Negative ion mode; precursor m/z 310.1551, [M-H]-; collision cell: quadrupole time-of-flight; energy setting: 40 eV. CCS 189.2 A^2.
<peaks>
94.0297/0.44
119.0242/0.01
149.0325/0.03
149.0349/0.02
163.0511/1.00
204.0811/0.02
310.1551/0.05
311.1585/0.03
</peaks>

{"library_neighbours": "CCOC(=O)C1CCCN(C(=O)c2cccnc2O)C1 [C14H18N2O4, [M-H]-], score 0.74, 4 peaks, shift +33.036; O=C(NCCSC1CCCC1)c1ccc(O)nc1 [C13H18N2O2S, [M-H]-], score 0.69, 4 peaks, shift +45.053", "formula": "C18H21N3O2", "fragments": "163.0511 C8H7N2O2-, 94.0297 C5H4NO-", "smiles": "CC(c1ccccc1)N1CCC(NC(=O)c2ccc(O)nc2)C1"}
